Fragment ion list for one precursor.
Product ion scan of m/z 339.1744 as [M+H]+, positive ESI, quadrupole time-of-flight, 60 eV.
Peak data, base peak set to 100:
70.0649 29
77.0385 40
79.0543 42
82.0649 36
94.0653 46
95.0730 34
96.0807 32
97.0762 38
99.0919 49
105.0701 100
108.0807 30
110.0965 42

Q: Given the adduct [M+H]+, what is the neutral mass? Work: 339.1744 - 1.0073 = 338.1671 Da.
Accurate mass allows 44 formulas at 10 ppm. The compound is C17H26N2O3S (+2.1 ppm, 6 rings plus double bonds).
Major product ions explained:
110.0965 C7H12N+, loss of C10H15NO3S
105.0701 C8H9+, loss of C9H18N2O3S
99.0919 C5H11N2+, loss of C12H16O3S
94.0653 C6H8N+, loss of C11H19NO3S
79.0543 C6H7+, loss of C11H20N2O3S
Correct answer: O=S(=O)(CCc1ccccc1)N1CCN(CC(O)C2CC2)CC1 with formula C17H26N2O3S
